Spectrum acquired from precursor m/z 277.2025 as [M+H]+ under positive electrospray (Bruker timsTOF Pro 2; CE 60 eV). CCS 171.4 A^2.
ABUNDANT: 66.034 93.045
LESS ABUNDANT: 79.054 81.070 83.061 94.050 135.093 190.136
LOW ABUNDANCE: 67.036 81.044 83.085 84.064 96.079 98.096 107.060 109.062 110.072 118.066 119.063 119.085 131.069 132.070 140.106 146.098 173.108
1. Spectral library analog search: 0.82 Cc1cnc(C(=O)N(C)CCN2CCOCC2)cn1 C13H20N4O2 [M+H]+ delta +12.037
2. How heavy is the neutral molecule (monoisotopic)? 276.1950
3. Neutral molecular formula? C15H24N4O
4. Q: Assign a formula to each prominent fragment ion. 135.093 C8H11N2+; 93.045 C5H5N2+; 83.061 C4H7N2+; 81.070 C6H9+; 66.034 C4H4N+
5. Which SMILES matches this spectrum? CCCNC(=O)C1(NCc2cncnc2)CCCCC1
